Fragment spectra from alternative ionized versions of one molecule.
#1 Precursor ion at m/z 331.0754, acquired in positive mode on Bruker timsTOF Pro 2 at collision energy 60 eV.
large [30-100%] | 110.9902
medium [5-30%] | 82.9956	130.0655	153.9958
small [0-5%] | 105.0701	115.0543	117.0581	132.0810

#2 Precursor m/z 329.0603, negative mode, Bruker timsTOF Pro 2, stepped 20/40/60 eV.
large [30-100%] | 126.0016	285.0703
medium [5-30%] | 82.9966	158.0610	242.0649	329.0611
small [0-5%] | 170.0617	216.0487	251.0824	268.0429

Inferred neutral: 330.0681 from 331.0754 as [M+H]+, 330.0676 from 329.0603 as [M-H]-
formula: C16H14N2O4S
fragments: from the [M+H]+ precursor, 153.9958 C6H4NO2S+, 132.0810 C9H10N+, 130.0655 C9H8N+, 110.9902 C5H3OS+, 82.9956 C4H3S+
smiles: NC(=O)c1ccc(C(=O)N2Cc3ccccc3CC2C(=O)O)s1
name: 2-(5-carbamoylthiophene-2-carbonyl)-1,2,3,4-tetrahydroisoquinoline-3-carboxylic acid
